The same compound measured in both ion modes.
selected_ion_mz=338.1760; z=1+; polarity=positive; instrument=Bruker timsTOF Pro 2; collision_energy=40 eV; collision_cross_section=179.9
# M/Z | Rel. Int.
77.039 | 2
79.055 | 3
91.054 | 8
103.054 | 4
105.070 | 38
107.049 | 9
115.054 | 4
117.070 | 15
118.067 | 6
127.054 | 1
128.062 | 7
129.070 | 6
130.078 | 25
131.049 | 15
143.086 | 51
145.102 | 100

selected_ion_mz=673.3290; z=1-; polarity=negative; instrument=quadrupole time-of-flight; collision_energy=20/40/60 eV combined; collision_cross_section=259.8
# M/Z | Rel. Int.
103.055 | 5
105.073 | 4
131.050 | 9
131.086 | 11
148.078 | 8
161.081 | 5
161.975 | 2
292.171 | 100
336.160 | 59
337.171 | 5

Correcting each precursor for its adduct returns 337.1687 from 338.1760 as [M+H]+; 337.1681 from 673.3290 as [2M-H]-.
Formula: C21H23NO3. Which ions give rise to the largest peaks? from the [2M-H]- precursor, 336.160 C21H22NO3-; 292.171 C20H22NO-; 148.078 C9H10NO-; 131.086 C10H11-; 131.050 C9H7O-. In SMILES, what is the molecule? Cc1cccc(CC2CN(C(=O)CC(C(=O)O)c3ccccc3)C2)c1.
